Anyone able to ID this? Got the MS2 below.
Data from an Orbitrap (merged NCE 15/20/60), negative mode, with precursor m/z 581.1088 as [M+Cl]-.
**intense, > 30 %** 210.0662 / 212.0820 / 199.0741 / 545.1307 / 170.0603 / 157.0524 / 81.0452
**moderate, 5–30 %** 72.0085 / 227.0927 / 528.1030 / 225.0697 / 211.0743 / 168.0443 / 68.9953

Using [M+Cl]-, the arithmetic 581.1088 - 34.9694 gives 546.1394 Da for M.
Taking C25H22ClF3N6O3 from the 343 candidates at 5 ppm (0.0 ppm error, RDBE 16).
My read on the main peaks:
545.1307 C25H21ClF3N6O3-, loss of hydrogen chloride (ClH)
212.0820 C12H10N3O-, loss of C13H12Cl2F3N3O2
81.0452 C4H5N2-, loss of C21H17Cl2F3N4O3
72.0085 C2H2NO2-, loss of C23H20Cl2F3N5O
68.9953 CF3-, loss of C24H22Cl2N6O3
Compound: Telotristat. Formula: C25H22ClF3N6O3. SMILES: Cc1ccn(-c2cc(Cl)ccc2C(Oc2cc(-c3ccc(CC(N)C(=O)O)cc3)nc(N)n2)C(F)(F)F)n1.
